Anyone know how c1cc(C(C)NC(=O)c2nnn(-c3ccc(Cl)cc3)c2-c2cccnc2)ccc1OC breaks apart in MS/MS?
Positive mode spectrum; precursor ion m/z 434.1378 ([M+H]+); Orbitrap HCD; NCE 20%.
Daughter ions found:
[135.0802, 100%] "C9H11O+", [150.0912, 3%] "C9H12NO+", [229.0529, 42%], [257.0474, 3%], [272.0589, 4%], [273.0428, 4%], [300.0653, 5%] "C14H11ClN5O+", [434.1379, 73%] "C23H21ClN5O2+"
